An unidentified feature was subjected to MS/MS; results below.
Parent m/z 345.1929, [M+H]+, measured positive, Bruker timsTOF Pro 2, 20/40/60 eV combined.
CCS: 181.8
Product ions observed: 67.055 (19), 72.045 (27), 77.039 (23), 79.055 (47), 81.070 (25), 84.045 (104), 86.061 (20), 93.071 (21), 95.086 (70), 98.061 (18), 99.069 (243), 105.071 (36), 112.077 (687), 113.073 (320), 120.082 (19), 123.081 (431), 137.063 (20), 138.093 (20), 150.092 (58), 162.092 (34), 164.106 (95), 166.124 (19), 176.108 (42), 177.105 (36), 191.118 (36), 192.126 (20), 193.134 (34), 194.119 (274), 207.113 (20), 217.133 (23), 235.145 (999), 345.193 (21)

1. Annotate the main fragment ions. 235.145 C13H19N2O2+; 194.119 C11H16NO2+; 176.108 C11H14NO+; 164.106 C10H14NO+; 150.092 C9H12NO+; 113.073 C5H9N2O+; 112.077 C6H10NO+; 84.045 C4H6NO+
2. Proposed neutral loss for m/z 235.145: C5H6N2O
3. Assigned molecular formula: C18H24N4O3
4. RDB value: 9
5. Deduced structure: CC1OCCN(Cc2noc3c2CCCC3)C1c1nc(C2CC2)no1
